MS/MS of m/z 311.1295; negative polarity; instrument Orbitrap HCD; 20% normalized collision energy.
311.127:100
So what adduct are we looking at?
[M-H]-
Give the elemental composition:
C19H20O4
